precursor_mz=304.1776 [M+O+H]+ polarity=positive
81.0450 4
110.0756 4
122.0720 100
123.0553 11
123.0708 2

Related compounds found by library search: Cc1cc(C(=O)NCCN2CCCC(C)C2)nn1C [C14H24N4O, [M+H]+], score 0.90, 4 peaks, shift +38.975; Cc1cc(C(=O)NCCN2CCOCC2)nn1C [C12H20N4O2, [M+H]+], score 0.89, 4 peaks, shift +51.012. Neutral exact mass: 287.1746. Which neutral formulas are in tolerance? C15H21N5O (+2.8 ppm), C13H26N3O2P (-3.0 ppm), C14H26ClN3O (-3.6 ppm), C14H25NO5 (+7.4 ppm); 10 CHNOPSFCl formulas within 10 ppm. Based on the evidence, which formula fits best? C15H21N5O. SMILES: C1CC(CNc2ccnc(C)n2)C(c2cnn(CC)c2)O1. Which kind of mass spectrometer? Bruker timsTOF Pro 2. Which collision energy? 40 eV. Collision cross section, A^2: 177.7.
